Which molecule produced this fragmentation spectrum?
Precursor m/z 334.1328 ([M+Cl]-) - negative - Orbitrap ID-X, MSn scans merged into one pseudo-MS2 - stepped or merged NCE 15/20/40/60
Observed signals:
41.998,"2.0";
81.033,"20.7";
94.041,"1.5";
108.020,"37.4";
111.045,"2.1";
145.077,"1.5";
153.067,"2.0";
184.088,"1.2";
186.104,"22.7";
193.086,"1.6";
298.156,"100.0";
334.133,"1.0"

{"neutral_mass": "299.1634", "precursor_ion": "C17H21ClN3O2-", "neutral_losses": "ClH (hydrogen chloride) to 298.156", "diagnostic_ions": "41.998 = cyanate", "formula": "C17H21N3O2", "rdbe": "9", "smiles": "O1CCC(C(=O)Nc2ccnn2Cc2cccc(C)c2)CC1"}
